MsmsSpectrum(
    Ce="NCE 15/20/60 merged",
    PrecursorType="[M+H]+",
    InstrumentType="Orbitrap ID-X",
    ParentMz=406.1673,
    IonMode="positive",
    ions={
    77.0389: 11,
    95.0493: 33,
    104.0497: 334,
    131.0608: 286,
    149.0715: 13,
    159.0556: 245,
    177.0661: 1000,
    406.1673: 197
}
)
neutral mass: 405.1601
formula: C22H20FN5O2
smiles: Cc1cc(C(=O)N2CCCC(c3nc(-c4cccc(F)c4)no3)C2)c2[nH]ncc2c1
